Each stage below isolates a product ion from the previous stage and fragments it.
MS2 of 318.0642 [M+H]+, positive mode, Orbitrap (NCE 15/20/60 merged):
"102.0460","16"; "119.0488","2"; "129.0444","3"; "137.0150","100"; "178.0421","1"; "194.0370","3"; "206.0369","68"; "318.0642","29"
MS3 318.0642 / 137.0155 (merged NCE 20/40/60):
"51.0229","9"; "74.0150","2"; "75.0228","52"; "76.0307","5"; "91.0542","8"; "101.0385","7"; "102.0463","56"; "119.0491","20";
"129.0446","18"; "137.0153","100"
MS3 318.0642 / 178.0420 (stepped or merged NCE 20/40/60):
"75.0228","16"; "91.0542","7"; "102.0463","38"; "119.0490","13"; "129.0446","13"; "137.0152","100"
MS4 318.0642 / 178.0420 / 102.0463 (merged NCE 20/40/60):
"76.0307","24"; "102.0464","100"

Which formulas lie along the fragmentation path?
C15H13ClN3O3+, minus C5H4N2O3 gives C10H9ClN+
formula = C15H12ClN3O3
smiles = Cc1nc(CNC(=O)c2cnco2)oc1-c1ccc(Cl)cc1
